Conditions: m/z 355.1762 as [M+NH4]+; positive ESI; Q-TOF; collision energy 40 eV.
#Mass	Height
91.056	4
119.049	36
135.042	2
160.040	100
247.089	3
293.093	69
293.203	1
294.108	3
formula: C19H19N3O3
smiles: CCNC(=O)c1cccc(CNC(=O)c2ccc3c(c2)CC(=O)N3)c1
